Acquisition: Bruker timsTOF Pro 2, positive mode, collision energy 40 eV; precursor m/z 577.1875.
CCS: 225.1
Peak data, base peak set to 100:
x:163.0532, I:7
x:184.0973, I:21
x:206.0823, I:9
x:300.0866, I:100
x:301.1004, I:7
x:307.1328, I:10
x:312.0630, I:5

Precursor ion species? [2M+Na]+. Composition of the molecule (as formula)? C11H19NO5S. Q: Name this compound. 2-{[1-(ethanesulfonyl)propan-2-yl](methyl)carbamoyl}cyclopropane-1-carboxylic acid. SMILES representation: CCS(=O)(=O)CC(C)N(C)C(=O)C1CC1C(=O)O.
